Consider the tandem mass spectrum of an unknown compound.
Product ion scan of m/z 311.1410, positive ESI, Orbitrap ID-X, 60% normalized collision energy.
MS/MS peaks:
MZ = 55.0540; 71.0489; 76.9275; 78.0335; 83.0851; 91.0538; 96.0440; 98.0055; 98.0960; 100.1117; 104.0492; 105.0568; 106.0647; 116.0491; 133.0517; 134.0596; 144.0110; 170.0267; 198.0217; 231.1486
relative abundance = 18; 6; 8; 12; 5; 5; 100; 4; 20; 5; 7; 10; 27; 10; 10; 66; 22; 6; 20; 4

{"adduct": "[M+H]+", "formula": "C15H22N2O3S", "smiles": "CC(C(=O)N(C)C1CCCCC1)S(=O)(=O)c1ccccn1"}
